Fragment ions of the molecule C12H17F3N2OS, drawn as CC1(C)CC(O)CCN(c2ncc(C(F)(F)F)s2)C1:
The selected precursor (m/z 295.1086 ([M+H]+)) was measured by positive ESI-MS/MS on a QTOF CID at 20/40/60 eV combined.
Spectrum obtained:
295.1093 999 C12H18F3N2OS+
181.0048 372 C5H4F3N2S+
277.0987 327 C12H16F3N2S+
195.0204 277 C6H6F3N2S+
153.9938 191 C4H3F3NS+
126.9830 132
169.0044 83 C4H4F3N2S+
109.1017 71 C8H13+
207.0207 63 C7H6F3N2S+
235.0519 35 C9H10F3N2S+
67.0548 35 C5H7+
81.0703 29 C6H9+
133.9874 24 C4H2F2NS+
168.0096 23
223.0517 22 C8H10F3N2S+
221.0358 20 C8H8F3N2S+
Collision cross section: 159.7
